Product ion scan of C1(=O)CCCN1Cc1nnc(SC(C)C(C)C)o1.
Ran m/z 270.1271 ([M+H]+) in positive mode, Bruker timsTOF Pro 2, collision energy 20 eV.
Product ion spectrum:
mass = 98.0606, int = 397, assignment = C5H8NO+; mass = 126.0554, int = 555; mass = 200.0494, int = 999, assignment = C7H10N3O2S+; mass = 270.1275, int = 131, assignment = C12H20N3O2S+
